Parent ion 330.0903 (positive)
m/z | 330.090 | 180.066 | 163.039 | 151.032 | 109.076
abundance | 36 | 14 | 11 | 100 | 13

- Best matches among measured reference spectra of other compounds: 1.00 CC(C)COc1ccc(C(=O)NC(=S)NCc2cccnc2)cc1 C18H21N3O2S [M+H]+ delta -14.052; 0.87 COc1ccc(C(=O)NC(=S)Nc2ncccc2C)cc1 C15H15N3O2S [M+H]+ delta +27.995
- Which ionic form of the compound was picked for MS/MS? [M+H]+
- Neutral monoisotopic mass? 329.0834
- Give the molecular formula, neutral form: C16H15N3O3S
- What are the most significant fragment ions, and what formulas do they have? 180.066 C9H10NO3+; 163.039 C9H7O3+; 151.032 C7H7N2S+; 109.076 C6H9N2+
- Connectivity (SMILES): O=C(NC(=S)NCc1cccnc1)c1ccc2c(c1)OCCO2
- Name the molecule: N-(2,3-dihydro-1,4-benzodioxin-6-ylcarbonyl)-N'-(3-pyridinylmethyl)thiourea
- Instrument: Orbitrap ID-X
- CE: NCE 20%
